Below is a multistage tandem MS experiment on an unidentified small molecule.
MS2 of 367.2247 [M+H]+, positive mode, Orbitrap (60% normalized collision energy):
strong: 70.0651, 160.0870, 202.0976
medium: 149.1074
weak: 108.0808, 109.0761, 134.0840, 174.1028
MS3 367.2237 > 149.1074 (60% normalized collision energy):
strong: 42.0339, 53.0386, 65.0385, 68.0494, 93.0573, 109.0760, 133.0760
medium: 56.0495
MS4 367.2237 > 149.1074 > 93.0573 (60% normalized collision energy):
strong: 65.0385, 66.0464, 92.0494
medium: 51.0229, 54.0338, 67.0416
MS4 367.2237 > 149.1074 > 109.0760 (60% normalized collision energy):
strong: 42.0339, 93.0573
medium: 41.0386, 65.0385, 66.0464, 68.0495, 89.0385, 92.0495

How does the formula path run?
C20H27N6O+ -(C11H14N4O)-> C9H13N2+ -(C3H6N)-> C6H7N+
C20H27N6O+ -(C11H14N4O)-> C9H13N2+ -(C3H4)-> C6H9N2+
{"formula": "C20H26N6O", "smiles": "Cc1nc2ccnn2c(C)c1CCC(=O)N1CCCC1c1c(C)n[nH]c1C"}
